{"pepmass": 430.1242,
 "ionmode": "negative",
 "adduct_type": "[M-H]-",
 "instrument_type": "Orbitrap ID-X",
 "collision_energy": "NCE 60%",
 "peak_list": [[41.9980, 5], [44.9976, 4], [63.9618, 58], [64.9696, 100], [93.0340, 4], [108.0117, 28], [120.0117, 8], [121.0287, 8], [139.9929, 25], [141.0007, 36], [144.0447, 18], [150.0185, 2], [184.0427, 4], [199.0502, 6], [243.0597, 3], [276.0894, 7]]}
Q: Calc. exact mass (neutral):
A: 431.1315
Q: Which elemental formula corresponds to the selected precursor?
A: C21H21FN3O4S-
Q: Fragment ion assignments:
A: 64.9696 HO2S-; 63.9618 O2S-; 41.9980 CNO-
Q: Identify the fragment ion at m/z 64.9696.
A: HO2S-
Q: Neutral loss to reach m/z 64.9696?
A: C21H20FN3O2
Q: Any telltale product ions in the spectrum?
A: 41.9980 = cyanate
Q: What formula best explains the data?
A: C21H22FN3O4S
Q: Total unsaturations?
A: 12
Q: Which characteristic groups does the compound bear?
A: amide, aniline nitrogen, sulfonamide, benzene ring, piperazine, furan, aryl fluoride
Q: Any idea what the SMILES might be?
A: o1c(C(=O)NCCS(=O)(=O)N2CCN(c3ccccc3F)CC2)cc2ccccc12
